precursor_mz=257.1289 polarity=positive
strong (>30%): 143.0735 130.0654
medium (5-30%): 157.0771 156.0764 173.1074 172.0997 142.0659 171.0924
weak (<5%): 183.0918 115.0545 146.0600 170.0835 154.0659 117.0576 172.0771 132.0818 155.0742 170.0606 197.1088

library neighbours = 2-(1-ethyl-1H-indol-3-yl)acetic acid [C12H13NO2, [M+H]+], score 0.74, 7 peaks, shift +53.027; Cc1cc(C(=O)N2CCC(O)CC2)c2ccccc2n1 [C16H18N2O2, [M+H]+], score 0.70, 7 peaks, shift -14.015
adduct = [M+H]+
candidate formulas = C6H18FN6O2P (+1.3 ppm), C15H16N2O2 (+1.7 ppm), C9H22Cl2N4 (-2.1 ppm), C12H20ClF3 (+4.1 ppm); 19 CHNOPSFCl formulas within 10 ppm
formula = C15H16N2O2
precursor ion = C15H17N2O2+
fragments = 183.0918 C12H11N2+, 173.1074 C11H13N2+, 172.0997 C11H12N2+, 171.0924 C11H11N2+, 157.0771 C10H9N2+, 143.0735 C10H9N+, 142.0659 C10H8N+, 130.0654 C9H8N+
groups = amide, alcohol, benzene ring, pyridine
smiles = CN(Cc1ccnc2ccccc12)C(=O)C1(O)CC1
instrument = Bruker timsTOF Pro 2
collision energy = 40 eV
ccs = 158.9
